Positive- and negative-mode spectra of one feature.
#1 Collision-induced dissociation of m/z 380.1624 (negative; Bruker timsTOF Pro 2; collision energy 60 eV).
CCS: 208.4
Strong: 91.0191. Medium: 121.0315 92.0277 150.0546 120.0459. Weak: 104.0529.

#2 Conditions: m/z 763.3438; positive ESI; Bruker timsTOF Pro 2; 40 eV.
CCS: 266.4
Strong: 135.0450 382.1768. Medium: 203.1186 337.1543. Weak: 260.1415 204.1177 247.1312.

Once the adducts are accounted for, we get 381.1697 from 380.1624 as [M-H]-, 381.1683 from 763.3438 as [2M+H]+.
Question: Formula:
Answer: C21H23N3O4
Question: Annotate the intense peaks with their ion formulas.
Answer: from the [M-H]- precursor, 121.0315 C7H5O2-, 120.0459 C7H6NO-, 104.0529 C7H6N-, 91.0191 C6H3O-
Question: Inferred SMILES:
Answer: N1(c2ccc(NC(C)C(=O)NCc3ccc4c(c3)OCO4)cc2)CCCC1=O
